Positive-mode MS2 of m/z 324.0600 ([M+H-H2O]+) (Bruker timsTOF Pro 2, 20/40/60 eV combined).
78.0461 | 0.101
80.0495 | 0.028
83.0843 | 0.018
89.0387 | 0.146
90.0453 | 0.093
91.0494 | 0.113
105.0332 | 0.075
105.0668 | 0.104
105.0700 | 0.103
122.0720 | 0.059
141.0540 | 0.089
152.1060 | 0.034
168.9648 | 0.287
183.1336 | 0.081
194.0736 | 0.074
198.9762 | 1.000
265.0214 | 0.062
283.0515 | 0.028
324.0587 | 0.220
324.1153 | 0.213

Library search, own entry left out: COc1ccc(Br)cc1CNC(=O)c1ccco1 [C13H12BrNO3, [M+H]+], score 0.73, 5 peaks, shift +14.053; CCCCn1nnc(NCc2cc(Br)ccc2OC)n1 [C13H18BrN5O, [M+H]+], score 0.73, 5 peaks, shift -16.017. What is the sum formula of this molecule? C15H20BrNO3. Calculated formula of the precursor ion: C15H19BrNO2+. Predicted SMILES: C1CCC(O)(CC(=O)NCc2cc(Br)cc(OC)c2)C1.
